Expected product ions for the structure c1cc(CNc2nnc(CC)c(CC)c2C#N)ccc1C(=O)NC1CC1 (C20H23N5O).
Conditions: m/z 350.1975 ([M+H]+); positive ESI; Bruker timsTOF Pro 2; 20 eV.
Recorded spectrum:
129.0704 3
146.0971 8
174.0920 7
293.1405 100
350.1981 84
Ion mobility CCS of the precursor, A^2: 197.0
